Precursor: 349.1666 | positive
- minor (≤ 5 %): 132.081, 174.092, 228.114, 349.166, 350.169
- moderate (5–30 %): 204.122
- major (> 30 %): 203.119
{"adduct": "[M+H]+", "neutral_mass": "348.1586", "formula": "C20H20N4O2", "fragments": "203.119 C12H15N2O+, 174.092 C11H12NO+", "smiles": "CC(=O)Nc1cccc2c1CCN(Cc1noc(-c3ccccc3)n1)C2", "instrument": "Bruker timsTOF Pro 2", "collision_energy": "20 eV", "ccs": "188.4"}
